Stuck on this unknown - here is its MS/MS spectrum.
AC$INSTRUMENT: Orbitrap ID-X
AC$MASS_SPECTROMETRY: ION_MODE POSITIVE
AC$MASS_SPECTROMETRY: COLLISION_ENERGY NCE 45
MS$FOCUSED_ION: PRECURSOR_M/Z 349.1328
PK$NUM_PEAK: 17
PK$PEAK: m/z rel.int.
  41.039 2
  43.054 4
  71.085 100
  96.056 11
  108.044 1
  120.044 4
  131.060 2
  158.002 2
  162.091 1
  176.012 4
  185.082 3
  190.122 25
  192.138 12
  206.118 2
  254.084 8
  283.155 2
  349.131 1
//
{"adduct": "[M+H]+", "formula": "C16H20N4O3S", "groups": "amide, aniline nitrogen, sulfonamide, benzene ring, pyrimidine", "smiles": "CCC(C)(C)C(=O)Nc1ccc(S(=O)(=O)Nc2ncccn2)cc1"}
